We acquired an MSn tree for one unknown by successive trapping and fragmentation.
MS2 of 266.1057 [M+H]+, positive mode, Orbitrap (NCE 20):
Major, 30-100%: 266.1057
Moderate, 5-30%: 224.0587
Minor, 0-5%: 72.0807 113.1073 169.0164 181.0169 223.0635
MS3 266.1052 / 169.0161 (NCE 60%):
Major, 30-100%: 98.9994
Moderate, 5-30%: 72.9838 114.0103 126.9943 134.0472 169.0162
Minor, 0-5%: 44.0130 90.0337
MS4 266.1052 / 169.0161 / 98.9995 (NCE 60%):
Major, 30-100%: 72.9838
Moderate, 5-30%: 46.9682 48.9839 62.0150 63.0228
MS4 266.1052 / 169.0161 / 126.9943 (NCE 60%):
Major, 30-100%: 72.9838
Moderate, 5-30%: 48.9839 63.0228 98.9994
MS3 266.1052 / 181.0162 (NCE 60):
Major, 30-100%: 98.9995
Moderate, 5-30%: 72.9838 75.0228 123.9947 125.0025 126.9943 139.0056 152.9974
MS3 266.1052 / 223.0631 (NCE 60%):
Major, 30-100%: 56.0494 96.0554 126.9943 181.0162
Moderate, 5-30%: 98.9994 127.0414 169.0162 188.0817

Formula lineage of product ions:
C13H17ClN3O+, minus C6H11N gives C7H6ClN2O+, minus CH2N2 gives C6H4ClO+
C13H17ClN3O+, minus C5H11N gives C8H6ClN2O+
C13H17ClN3O+, minus C2H5N gives C11H12ClN2O+
Which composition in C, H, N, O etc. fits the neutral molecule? C13H16ClN3O
Proposed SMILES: c1cc(Cl)cc2nc(N3CCNC(C)CC3)oc12
